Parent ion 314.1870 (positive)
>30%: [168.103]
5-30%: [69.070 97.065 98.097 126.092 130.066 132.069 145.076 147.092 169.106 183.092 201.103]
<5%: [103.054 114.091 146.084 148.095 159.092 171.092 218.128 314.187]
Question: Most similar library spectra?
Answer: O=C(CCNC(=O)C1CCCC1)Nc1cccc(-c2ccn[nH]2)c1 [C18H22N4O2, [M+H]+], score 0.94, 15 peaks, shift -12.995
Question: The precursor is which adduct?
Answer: [M+H]+
Question: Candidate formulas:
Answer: C13H26F3N3S (-0.7 ppm), C18H23N3O2 (+2.2 ppm), C13H23F4N3O (+6.4 ppm), C11H20FN9O (+7.1 ppm), C15H27N3O2S (-8.5 ppm); 25 CHNOPSFCl formulas within 10 ppm
Question: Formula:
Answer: C18H23N3O2
Question: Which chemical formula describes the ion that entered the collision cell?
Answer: C18H24N3O2+
Question: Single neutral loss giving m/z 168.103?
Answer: C9H10N2
Question: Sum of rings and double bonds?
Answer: 9
Question: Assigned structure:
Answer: Cc1cc2cc(NC(=O)CCNC(=O)C3CCCC3)ccc2[nH]1
Question: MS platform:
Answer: Bruker timsTOF Pro 2
Question: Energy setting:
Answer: 20/40/60 eV combined
Question: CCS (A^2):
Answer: 185.6
